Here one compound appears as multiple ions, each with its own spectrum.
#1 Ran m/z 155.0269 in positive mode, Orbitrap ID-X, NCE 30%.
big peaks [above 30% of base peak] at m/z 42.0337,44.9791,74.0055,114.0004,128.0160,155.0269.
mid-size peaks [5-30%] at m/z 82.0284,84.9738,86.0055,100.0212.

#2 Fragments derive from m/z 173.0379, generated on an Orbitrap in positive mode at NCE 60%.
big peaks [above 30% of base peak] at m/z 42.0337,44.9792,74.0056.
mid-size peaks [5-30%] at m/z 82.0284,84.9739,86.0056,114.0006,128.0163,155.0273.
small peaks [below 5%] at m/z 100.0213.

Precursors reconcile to 172.0302 from 155.0269 as [M+H-H2O]+, 172.0306 from 173.0379 as [M+H]+.
Q: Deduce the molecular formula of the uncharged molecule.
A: C6H8N2O2S
Q: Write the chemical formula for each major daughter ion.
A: from the [M+H-H2O]+ precursor, 128.0160 C5H6NOS+, 114.0004 C4H4NOS+, 100.0212 C4H6NS+, 86.0055 C3H4NS+
Q: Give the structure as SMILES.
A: CNc1snc(C)c1C(=O)O
